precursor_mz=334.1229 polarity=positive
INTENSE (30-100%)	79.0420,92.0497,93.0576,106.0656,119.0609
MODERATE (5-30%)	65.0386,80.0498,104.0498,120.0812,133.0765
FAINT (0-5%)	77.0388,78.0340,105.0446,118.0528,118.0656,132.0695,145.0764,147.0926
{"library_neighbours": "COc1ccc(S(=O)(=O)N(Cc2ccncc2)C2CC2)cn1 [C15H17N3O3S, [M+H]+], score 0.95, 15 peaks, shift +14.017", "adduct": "[M+H]+", "neutral_mass": "333.1147", "candidate_formulas": "C9H19N9OS2 (+0.7 ppm), C10H18F3N3O6 (+2.6 ppm), C16H19N3O3S (+2.7 ppm), C8H18ClF2N7O3 (+8.6 ppm); 68 CHNOPSFCl formulas within 10 ppm", "formula": "C16H19N3O3S", "fragments": "133.0765 C8H9N2+; 119.0609 C7H7N2+; 106.0656 C7H8N+; 104.0498 C7H6N+; 93.0576 C6H7N+; 92.0497 C6H6N+; 80.0498 C5H6N+; 79.0420 C5H5N+", "rdbe": "9", "smiles": "CCOc1ccc(S(=O)(=O)N(Cc2ccncc2)C2CC2)cn1", "instrument": "Bruker timsTOF Pro 2", "collision_energy": "60 eV", "ccs": "184.8"}
